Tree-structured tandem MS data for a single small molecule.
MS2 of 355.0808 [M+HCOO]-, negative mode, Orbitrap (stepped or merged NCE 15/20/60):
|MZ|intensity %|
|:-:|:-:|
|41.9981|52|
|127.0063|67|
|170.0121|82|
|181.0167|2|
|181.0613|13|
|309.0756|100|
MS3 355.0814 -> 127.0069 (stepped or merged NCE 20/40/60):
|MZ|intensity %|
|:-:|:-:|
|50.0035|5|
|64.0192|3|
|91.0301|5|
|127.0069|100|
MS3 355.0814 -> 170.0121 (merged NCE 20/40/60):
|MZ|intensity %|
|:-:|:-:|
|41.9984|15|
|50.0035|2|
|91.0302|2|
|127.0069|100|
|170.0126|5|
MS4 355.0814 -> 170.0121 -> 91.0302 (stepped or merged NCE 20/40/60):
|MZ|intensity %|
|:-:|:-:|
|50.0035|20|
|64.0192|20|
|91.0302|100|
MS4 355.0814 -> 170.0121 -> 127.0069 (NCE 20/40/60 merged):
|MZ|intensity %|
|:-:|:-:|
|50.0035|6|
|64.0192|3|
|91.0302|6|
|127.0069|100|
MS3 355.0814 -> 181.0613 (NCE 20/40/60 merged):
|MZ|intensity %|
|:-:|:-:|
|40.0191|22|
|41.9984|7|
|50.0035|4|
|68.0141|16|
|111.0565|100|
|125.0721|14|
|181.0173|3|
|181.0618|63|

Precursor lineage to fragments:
C14H16ClN4O5- -(C9H12N2O5)-> C5H4ClN2-
C14H16ClN4O5- -(C8H11NO4)-> C6H5ClN3O- -(CH2ClNO)-> C5H3N2-
C14H16ClN4O5- -(C8H11NO4)-> C6H5ClN3O- -(CHNO)-> C5H4ClN2-
C14H16ClN4O5- -(C6H7ClN2O2)-> C8H9N2O3-
FORMULA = C13H15ClN4O3
SMILES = CC(C)N1C(=O)CC(NC(=O)Nc2cncc(Cl)c2)C1=O
